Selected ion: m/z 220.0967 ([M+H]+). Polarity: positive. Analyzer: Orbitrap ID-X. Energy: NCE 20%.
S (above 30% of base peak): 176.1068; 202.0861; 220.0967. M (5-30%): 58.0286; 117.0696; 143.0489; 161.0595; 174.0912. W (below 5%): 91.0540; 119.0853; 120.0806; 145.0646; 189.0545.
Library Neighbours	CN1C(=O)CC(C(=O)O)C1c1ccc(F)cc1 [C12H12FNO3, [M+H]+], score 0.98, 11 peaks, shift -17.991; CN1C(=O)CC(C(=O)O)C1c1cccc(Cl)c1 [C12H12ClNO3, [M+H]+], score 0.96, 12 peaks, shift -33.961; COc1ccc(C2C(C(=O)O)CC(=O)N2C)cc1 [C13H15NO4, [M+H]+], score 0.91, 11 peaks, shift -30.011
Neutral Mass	219.0895
Candidate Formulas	C10H15F2NS (+0.4 ppm), C12H13NO3 (-0.5 ppm), C7H14ClN5O (+3.4 ppm), C6H14N5O2P (+4.2 ppm)
Formula	C12H13NO3
Precursor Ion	C12H14NO3+
Fragments	202.0861 C12H12NO2+, 176.1068 C11H14NO+, 174.0912 C11H12NO+, 143.0489 C10H7O+, 117.0696 C9H9+
Diagnostic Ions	91.0540 = benzyl/tropylium
Smiles	CN1C(=O)CC(C(=O)O)C1c1ccccc1
